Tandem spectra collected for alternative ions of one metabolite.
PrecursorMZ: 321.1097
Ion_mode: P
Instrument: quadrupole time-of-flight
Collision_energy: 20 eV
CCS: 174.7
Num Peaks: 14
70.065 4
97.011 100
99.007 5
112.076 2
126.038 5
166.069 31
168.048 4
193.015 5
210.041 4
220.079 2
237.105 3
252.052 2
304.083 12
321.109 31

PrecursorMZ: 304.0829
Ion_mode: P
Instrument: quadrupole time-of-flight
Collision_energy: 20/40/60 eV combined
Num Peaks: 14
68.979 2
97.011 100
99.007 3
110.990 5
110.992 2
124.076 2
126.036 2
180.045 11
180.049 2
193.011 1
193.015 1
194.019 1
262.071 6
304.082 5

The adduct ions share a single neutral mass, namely 320.1024 from 321.1097 as [M+H]+; 320.1022 from 304.0829 as [M+H-NH3]+.
Which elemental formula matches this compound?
C16H20N2OS2
Peak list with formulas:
from the [M+H-NH3]+ precursor, 262.071 C14H16NS2+, 97.011 C5H5S+
Can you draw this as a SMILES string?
NC1(CC(=O)N(Cc2cccs2)Cc2cccs2)CCC1
Name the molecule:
2-(1-aminocyclobutyl)-N,N-bis[(thiophen-2-yl)methyl]acetamide
